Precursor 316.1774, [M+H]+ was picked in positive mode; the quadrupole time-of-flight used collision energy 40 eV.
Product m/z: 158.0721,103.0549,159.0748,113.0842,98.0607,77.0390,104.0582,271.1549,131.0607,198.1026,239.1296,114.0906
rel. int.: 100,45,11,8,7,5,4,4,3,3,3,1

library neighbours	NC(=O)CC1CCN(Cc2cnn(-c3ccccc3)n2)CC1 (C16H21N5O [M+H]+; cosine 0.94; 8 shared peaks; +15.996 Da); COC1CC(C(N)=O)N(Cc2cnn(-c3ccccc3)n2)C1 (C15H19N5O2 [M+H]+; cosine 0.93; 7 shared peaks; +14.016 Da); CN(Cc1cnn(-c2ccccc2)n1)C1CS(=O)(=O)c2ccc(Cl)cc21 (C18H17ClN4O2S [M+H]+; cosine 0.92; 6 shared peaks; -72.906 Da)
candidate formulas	C10H27Cl2N7 (-1.2 ppm), C16H21N5O2 (+1.9 ppm), C10H23F2N5O4 (-5.4 ppm), C11H21F4N5O (+6.0 ppm), C14H20F3N5 (+9.7 ppm); 24 CHNOPSFCl formulas within 10 ppm
formula	C16H21N5O2
smiles	COCC1(C(N)=O)CCCN1Cc1cnn(-c2ccccc2)n1
